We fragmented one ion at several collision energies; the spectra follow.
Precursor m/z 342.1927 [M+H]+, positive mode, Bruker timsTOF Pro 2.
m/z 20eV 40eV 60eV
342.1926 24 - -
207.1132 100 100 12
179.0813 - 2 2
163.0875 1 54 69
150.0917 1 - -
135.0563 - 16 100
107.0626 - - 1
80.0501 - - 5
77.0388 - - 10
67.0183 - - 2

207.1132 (C11H15N2O2+) is most intense at low collision energy but is overtaken by 135.0563 (C7H7N2O+) at high collision energy.
Fragments	207.1132 C11H15N2O2+, 163.0875 C9H11N2O+, 135.0563 C7H7N2O+
Formula	C18H23N5O2
Smiles	CCn1nc(C(=O)N2CCc3ncncc3C2)c2c1C(C)OC(C)C2
